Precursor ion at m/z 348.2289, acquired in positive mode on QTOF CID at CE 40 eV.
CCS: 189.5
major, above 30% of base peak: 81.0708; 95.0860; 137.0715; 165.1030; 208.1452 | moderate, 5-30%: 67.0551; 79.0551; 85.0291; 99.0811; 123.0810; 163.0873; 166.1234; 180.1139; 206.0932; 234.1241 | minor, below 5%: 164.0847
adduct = [M+H]+
formula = C19H29N3O3
smiles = CCOc1cccc(N2CCN(C(=O)CCC3CCC(C)O3)CC2)n1
name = 1-[4-(6-ethoxypyridin-2-yl)piperazin-1-yl]-3-(5-methyloxolan-2-yl)propan-1-one
